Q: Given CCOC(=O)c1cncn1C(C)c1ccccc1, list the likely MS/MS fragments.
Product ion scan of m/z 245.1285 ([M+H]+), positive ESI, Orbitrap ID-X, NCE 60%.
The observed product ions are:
# mz,Rel. Int.
113.034,1.00
105.070,0.35
103.054,0.04
95.049,0.03
95.024,0.19
79.054,0.06
68.013,0.03
